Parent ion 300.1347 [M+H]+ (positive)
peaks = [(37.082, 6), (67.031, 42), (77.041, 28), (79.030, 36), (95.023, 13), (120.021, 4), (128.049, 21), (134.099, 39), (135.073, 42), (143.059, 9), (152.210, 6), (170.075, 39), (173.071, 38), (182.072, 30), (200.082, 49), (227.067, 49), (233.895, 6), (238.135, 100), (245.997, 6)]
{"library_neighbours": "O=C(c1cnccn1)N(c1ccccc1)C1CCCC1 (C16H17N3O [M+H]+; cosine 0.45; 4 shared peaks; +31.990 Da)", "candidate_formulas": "C16H17N3O3 (+1.4 ppm), C13H24ClF2NS (-3.9 ppm), C12H23ClFNO4 (-8.5 ppm), C10H22ClN3O5 (+8.8 ppm); 32 CHNOPSFCl formulas within 10 ppm", "formula": "C16H17N3O3", "fragments": "182.072 C11H8N3+, 134.099 C9H12N+, 120.021 C5H2N3O+, 79.030 C4H3N2+, 77.041 C6H5+", "smiles": "CC(C)(C)c1ccc(NC(=O)c2cnc(C(=O)O)cn2)cc1", "instrument": "Bruker timsTOF Pro 2", "collision_energy": "40 eV", "ccs": "179.3"}
